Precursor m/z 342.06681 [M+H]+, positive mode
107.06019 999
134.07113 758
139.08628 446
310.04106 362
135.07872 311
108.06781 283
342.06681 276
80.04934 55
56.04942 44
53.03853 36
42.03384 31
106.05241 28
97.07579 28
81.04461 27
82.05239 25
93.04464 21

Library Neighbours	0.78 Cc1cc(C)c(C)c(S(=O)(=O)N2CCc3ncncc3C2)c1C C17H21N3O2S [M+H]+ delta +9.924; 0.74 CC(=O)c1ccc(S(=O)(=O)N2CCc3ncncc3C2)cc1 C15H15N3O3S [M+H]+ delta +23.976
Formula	C14H16ClN3O3S
Fragments	310.04106 C13H13ClN3O2S+, 139.08628 C7H11N2O+, 135.07872 C7H9N3+, 134.07113 C7H8N3+, 108.06781 C6H8N2+, 107.06019 C6H7N2+, 56.04942 C3H6N+, 53.03853 C4H5+
Rdbe	8
Smiles	COC1(c2nccn2C)CN(S(=O)(=O)c2cccc(Cl)c2)C1
Instrument	Orbitrap ID-X, MSn scans merged into one pseudo-MS2
Collision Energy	stepped or merged NCE 20/30/40/60
